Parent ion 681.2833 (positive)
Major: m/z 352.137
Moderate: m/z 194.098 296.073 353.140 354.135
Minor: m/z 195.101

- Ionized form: [2M+Na]+
- Predicted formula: C16H24FNO3S
- Instrument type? Bruker timsTOF Pro 2
- CE: stepped 20/40/60 eV
- CCS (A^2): 252.9
